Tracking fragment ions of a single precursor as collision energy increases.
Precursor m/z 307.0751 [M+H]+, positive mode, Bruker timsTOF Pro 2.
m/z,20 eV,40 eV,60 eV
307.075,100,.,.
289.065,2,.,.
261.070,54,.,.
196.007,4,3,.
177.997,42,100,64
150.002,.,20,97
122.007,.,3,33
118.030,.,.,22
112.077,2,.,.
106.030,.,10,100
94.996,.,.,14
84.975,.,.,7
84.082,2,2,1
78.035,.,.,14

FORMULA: C14H14N2O4S
SMILES: CC1(C(=O)O)CCN(C(=O)c2csc(-c3ccoc3)n2)C1
